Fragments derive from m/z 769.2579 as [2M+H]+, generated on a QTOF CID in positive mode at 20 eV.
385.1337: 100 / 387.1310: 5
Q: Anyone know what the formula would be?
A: C19H20N4O3S
